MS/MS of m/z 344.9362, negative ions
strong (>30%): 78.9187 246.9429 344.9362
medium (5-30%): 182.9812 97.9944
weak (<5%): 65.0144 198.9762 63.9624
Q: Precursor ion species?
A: [M-H]-
Q: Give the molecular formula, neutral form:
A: C11H11BrN2O2S2
Q: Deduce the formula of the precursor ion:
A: C11H10BrN2O2S2-
Q: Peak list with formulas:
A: 246.9429 C8H8BrO2S-, 182.9812 C8H8Br-, 78.9187 Br-
Q: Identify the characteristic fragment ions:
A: 78.9187 = bromide
Q: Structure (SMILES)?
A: Cc1cc(S(=O)(=O)Nc2nccs2)c(C)cc1Br
Q: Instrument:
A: Orbitrap ID-X, MSn scans merged into one pseudo-MS2
Q: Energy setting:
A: merged NCE 20/30/40/45/60
